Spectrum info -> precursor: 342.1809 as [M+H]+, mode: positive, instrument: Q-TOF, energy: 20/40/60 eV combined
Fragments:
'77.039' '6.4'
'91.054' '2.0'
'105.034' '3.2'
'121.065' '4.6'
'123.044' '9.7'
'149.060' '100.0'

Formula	C19H23N3O3
Groups	lactam; benzene ring; pyrazole
Name	6-{1-[(2,3-dihydro-1,4-benzodioxin-6-yl)methyl]-3,5-dimethyl-1H-pyrazol-4-yl}piperidin-2-one
Smiles	Cc1nn(Cc2ccc3c(c2)OCCO3)c(C)c1C1CCCC(=O)N1
